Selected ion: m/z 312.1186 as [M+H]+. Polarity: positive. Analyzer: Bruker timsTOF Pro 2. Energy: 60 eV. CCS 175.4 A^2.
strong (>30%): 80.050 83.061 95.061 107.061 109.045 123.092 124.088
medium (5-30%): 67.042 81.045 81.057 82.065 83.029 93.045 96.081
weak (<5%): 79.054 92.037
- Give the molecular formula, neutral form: C14H18FN3O2S
- Best-matching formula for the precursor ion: C14H19FN3O2S+
- Peaks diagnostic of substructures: 109.045 = fluorobenzyl
- Total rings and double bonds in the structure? 7
- Top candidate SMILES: Cc1cc(F)cc(S(=O)(=O)NC(C)(C)c2cnn(C)c2)c1
